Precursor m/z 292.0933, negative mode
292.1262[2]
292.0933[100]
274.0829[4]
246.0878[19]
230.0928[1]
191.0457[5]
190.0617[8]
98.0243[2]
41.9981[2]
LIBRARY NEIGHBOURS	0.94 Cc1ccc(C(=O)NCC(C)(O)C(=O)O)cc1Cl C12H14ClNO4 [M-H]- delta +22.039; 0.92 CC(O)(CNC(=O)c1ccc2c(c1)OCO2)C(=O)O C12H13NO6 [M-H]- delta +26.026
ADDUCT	[M-H]-
CANDIDATE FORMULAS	C9H19F3NO4P (+0.7 ppm), C6H18ClF2N7S (+1.6 ppm), C13H15N3O5 (-2.0 ppm), C14H19N3S2 (-5.0 ppm); 16 CHNOPSFCl formulas within 5 ppm
FORMULA	C13H15N3O5
PRECURSOR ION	C13H14N3O5-
GROUPS	carboxylic acid, amide, alcohol, pyridine
SMILES	Cc1cc(C(=O)NCC(C)(O)C(=O)O)c2c(C)noc2n1
INSTRUMENT	Orbitrap ID-X
COLLISION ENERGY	NCE 20
